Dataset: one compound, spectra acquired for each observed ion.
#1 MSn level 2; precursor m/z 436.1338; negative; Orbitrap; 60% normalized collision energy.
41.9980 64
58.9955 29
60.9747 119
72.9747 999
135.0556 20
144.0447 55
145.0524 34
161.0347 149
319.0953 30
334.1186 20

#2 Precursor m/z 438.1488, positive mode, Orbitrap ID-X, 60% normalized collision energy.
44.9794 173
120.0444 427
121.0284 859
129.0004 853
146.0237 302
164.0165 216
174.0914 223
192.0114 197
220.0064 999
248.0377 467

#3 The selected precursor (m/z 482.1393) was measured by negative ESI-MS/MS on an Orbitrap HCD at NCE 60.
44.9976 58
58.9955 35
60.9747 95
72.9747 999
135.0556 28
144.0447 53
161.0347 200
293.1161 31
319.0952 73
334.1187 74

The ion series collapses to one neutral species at 437.1411 from 436.1338 as [M-H]-; 437.1415 from 438.1488 as [M+H]+; 437.1411 from 482.1393 as [M+HCOO]-.
- Best-fit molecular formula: C23H23N3O4S
- Product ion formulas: from the [M+HCOO]- precursor, 334.1187 C19H16N3O3-, 72.9747 C2HOS-, 58.9955 C2H3S-
- Best-matching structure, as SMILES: COc1ccc2[nH]cc(CCNC(=O)c3ccc(NC(=O)C4=CSCCO4)cc3)c2c1
- What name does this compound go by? N-(4-{[2-(5-METHOXY-1H-INDOL-3-YL)ETHYL]CARBAMOYL}PHENYL)-5,6-DIHYDRO-1,4-OXATHIINE-2-CARBOXAMIDE
